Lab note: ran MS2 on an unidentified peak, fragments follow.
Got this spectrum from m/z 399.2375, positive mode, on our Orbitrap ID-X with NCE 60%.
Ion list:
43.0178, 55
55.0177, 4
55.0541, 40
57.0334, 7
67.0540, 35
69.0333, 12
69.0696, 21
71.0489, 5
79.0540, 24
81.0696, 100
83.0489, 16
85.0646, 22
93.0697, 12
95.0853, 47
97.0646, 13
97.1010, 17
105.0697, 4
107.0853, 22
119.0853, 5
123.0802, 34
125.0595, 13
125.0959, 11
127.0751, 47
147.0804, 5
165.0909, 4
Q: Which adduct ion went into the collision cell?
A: [M+H]+
Q: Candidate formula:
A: C21H34O7
Q: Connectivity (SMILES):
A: O=C(C)CC1CCC(C(C)C(=O)OC(CC)CC2CCC(C(C)C(=O)O)O2)O1
